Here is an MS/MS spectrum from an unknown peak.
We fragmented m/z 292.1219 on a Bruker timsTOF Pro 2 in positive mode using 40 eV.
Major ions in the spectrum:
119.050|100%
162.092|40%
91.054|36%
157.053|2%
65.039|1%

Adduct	[M+H]+
Formula	C15H18ClN3O
Smiles	Cc1ccc(C(=O)NCCn2nc(C)c(Cl)c2C)cc1
